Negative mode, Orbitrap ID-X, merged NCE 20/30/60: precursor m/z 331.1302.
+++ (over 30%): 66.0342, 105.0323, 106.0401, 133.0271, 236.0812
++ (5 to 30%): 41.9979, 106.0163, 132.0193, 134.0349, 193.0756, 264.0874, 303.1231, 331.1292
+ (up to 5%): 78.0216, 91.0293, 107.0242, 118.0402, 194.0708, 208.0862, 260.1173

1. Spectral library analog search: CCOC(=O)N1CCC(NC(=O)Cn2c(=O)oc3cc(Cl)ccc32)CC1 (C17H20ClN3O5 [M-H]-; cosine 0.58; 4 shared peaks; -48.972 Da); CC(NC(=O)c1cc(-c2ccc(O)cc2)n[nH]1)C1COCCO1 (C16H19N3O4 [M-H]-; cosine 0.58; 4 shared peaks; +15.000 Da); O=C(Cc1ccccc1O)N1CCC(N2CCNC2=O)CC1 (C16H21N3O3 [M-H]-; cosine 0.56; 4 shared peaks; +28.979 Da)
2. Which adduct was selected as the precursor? [M-H]-
3. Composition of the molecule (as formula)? C18H16N6O
4. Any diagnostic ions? 41.9979 = cyanate
5. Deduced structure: O=C(Nc1cccn2nnnc12)C(Cc1ccccc1)n1cccc1
